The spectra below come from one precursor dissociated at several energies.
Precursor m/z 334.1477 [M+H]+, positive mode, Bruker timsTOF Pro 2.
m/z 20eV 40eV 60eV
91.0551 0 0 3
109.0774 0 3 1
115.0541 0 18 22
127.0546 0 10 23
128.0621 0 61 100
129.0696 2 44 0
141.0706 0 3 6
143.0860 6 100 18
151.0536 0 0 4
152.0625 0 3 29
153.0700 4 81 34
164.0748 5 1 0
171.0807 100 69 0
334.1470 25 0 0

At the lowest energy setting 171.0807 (C12H11O+) is the base peak; at the highest, 128.0621 (C10H8+) is.
1. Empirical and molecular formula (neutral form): C18H23NO3S
2. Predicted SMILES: CN(CC1CCS(=O)(=O)C1)C(=O)C1CC12CCc1ccccc12
